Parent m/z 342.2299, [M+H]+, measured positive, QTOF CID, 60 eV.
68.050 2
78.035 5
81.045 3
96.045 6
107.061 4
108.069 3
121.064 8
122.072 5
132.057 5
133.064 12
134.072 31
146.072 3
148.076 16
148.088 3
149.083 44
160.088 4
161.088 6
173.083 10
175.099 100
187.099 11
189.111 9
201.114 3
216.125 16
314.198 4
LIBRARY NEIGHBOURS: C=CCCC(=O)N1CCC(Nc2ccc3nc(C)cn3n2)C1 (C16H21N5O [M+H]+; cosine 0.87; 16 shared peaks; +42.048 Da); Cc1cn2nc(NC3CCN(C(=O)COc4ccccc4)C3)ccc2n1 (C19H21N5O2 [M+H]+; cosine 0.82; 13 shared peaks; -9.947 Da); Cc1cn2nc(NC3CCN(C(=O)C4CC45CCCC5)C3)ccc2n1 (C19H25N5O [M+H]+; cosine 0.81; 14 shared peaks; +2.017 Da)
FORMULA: C19H27N5O
FRAGMENTS: 175.099 C9H11N4+, 149.083 C7H9N4+, 134.072 C7H8N3+
RDBE: 9
GROUPS: amide; pyrrolidine; imidazole
SMILES: c1cc2nc(C)cn2nc1NC1CCN(C(=O)C(C)(C)C2CCC2)C1
